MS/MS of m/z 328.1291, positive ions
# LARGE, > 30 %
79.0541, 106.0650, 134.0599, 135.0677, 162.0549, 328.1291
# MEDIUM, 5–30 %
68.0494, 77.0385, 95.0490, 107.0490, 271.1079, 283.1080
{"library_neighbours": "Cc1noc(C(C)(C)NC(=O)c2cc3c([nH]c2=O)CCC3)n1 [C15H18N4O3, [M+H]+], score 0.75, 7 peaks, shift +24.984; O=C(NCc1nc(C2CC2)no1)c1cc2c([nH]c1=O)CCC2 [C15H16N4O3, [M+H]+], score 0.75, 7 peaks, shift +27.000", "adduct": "[M+H]+", "candidate_formulas": "C17H17N3O4 (-0.3 ppm), C9H19ClFN7O3 (-1.1 ppm), C11H18N7O3P (+2.9 ppm), C12H17F4N3O3 (+3.7 ppm), C13H24F2NO2PS (-4.6 ppm); 24 CHNOPSFCl formulas within 5 ppm", "formula": "C17H17N3O4", "fragments": "271.1079 C15H15N2O3+; 162.0549 C9H8NO2+; 135.0677 C8H9NO+; 134.0599 C8H8NO+; 106.0650 C7H8N+; 95.0490 C6H7O+; 79.0541 C6H7+; 68.0494 C4H6N+", "diagnostic_ions": "77.0385 = phenyl", "smiles": "NC(=O)COc1ccc(NC(=O)c2cc(C3CC3)[nH]c(=O)c2)cc1", "instrument": "Orbitrap ID-X, MSn scans merged into one pseudo-MS2", "collision_energy": "merged NCE 20/30/40/45/60"}
